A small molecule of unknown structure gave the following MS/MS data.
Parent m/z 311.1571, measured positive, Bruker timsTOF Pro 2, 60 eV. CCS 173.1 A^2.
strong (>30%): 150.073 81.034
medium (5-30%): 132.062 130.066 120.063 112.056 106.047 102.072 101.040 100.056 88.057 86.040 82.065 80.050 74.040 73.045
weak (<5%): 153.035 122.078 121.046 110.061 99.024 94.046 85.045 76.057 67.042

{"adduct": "[M+H]+", "formula": "C16H20F2N2O2", "smiles": "O=C(CN1CC(F)(F)CC1CO)N1CCc2ccccc2C1", "name": "2-[4,4-difluoro-2-(hydroxymethyl)pyrrolidin-1-yl]-1-(1,2,3,4-tetrahydroisoquinolin-2-yl)ethan-1-one"}
